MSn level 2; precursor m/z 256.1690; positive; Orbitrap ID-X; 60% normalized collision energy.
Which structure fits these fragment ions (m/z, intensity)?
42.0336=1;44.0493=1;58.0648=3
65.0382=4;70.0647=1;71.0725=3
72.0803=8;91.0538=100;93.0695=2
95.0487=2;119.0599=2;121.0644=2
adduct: [M]+
formula: C17H22NO+
name: Bephenium
smiles: C[N+](C)(CCOc1ccccc1)Cc1ccccc1
